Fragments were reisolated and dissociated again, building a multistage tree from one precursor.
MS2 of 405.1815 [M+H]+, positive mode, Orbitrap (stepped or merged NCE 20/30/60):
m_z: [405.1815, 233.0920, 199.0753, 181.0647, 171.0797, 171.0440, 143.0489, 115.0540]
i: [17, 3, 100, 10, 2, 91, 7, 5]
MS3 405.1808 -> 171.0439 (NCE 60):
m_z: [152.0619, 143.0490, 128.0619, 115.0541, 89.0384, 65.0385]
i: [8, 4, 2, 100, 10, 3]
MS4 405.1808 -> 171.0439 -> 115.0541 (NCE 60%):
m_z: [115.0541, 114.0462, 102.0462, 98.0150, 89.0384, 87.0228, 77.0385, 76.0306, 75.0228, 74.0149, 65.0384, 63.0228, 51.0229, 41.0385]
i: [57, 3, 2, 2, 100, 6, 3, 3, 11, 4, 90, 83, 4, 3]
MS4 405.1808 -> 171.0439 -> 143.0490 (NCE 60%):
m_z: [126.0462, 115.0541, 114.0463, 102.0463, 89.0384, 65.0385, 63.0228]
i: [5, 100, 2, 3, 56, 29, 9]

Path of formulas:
C24H25N2O4+ -(C13H18N2O2)-> C11H7O2+ -(C2O2)-> C9H7+
C24H25N2O4+ -(C13H18N2O2)-> C11H7O2+ -(CO)-> C10H7O+
Best-fit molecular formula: C24H24N2O4. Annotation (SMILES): CCOc1ccc2ccccc2c1C(=O)Nc1ccc(N2CCCC2=O)c(OC)c1.
